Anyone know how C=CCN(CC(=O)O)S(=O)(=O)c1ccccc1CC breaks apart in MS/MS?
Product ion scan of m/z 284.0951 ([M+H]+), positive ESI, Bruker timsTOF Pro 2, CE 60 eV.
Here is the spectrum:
77.039=100[C6H5+]  79.055=44[C6H7+]  91.055=3[C7H7+]  102.046=3  103.055=59[C8H7+]  105.070=30[C8H9+]  115.054=3  128.062=3
